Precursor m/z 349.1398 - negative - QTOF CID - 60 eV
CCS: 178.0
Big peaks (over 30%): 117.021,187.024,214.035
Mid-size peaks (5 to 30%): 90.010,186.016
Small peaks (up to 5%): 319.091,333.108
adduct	[M-H]-
formula	C16H17F3N6
groups	aniline nitrogen; benzene ring; imidazole; pyrimidine; trifluoromethyl
smiles	CN(C)c1cccc(CN(C)c2nc(C(F)(F)F)nc3[nH]cnc23)c1
name	N-{[3-(dimethylamino)phenyl]methyl}-N-methyl-2-(trifluoromethyl)-9H-purin-6-amine
